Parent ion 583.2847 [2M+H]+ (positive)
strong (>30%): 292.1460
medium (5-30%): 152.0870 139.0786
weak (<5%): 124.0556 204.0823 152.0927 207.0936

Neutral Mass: 291.1383
Formula: C15H18FN3O2
Fragments: 292.1460 C15H19FN3O2+; 152.0870 C9H11FN+; 124.0556 C7H7FN+
Smiles: CCN(Cc1cc(=O)n(C)c(=O)n1C)c1ccc(F)cc1
Instrument: Bruker timsTOF Pro 2
Collision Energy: 40 eV
Ccs: 215.7
